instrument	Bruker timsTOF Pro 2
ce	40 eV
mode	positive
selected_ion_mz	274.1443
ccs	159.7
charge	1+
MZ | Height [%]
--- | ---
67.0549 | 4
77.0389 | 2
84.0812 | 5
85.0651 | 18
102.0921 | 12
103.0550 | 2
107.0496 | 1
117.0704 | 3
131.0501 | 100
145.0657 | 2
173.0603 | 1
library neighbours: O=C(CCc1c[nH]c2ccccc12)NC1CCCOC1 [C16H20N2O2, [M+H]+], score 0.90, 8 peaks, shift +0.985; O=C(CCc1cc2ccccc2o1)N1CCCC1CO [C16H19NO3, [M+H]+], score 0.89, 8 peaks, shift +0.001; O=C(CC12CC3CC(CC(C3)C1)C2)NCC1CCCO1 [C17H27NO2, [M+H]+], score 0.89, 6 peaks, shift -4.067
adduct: [M+H]+
neutral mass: 273.1365
candidate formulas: C8H21ClFN5O2 (+0.9 ppm), C7H21FN5O3P (+1.5 ppm), C16H19NO3 (+1.9 ppm); 13 CHNOPSFCl formulas within 10 ppm
formula: C16H19NO3
precursor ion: C16H20NO3+
fragments: 131.0501 C9H7O+, 102.0921 C5H12NO+, 85.0651 C5H9O+
smiles: O=C(CCc1cc2ccccc2o1)NCC1CCCO1
